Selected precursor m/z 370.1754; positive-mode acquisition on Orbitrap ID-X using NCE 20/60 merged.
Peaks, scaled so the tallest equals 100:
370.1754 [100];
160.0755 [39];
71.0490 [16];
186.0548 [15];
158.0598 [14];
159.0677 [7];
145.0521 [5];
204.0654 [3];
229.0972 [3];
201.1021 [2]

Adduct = [M+H]+
Formula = C20H23N3O4
Smiles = COc1ccc2nccc(C(=O)N3CCN(C(=O)C4CCCO4)CC3)c2c1
